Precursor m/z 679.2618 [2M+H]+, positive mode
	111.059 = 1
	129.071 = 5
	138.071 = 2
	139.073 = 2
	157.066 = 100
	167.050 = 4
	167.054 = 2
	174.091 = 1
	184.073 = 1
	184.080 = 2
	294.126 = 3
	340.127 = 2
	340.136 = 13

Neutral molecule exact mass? 339.1271. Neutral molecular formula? C20H18FNO3. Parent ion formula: C40H37F2N2O6+. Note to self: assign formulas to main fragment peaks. 167.050 C9H8FO2+. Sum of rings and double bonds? 12. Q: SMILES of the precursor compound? Cc1cc(C(NC(=O)C2C3Cc4ccccc4C32)C(=O)O)ccc1F. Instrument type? Bruker timsTOF Pro 2. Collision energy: 40 eV. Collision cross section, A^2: 262.8.
